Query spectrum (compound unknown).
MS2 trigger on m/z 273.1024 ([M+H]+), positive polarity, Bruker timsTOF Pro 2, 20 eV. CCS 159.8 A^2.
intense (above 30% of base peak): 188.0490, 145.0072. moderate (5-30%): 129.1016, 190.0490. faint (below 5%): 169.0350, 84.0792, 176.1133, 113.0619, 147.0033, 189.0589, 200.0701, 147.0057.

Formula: C10H16N4O3S
Smiles: Cc1[nH]ncc1S(=O)(=O)N(C)CC(=O)NC1CC1
